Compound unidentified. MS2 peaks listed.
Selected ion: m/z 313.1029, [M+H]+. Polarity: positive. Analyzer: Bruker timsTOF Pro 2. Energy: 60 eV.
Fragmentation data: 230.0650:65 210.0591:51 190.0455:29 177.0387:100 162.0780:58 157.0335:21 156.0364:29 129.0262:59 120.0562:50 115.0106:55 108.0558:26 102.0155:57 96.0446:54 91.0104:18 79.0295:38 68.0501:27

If [M+H]+ is correct, the neutral compound is 313.1029 - 1.0073 = 312.0956 Da.
formula_candidates=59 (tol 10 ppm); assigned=C12H11F3N6O; error=+3.1 ppm; rdbe=9
Interpreting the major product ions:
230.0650 C8H7F3N5+, loss of C4H5NO
210.0591 C8H6F2N5+, loss of C4H6FNO
162.0780 C7H8N5+, loss of C5H4F3NO
96.0446 C5H6NO+, loss of C7H6F3N5
79.0295 C4H3N2+, loss of C8H9F3N4O
The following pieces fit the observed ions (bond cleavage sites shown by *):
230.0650 *CNc1cc(C)nc2nc(C(F)(F)F)nn12
162.0780 *CNc1cc(C)nc2nc(*)nn12
96.0446 *Cc1nocc1C
Assigned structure Cc1cc(NCc2nocc2C)n2nc(C(F)(F)F)nc2n1; molecular formula C12H11F3N6O.
